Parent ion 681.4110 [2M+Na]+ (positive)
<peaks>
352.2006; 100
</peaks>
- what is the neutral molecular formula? C19H27N3O2
- Any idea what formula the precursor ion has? C38H54N6NaO4+
- Main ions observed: 352.2006 C19H27N3NaO2+
- MS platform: Bruker timsTOF Pro 2
- Collision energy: 20 eV
- CCS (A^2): 256.1
